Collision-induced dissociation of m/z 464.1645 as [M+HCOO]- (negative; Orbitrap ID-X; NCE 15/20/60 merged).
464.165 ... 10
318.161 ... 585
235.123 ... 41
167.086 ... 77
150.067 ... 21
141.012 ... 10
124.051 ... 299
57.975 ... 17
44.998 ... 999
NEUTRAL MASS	419.1667
FORMULA	C24H25N3O2S
RDBE	14
SMILES	Cc1cnc2n(c1=O)C(CC(=O)NCCC(c1ccccc1)c1ccccc1)CS2
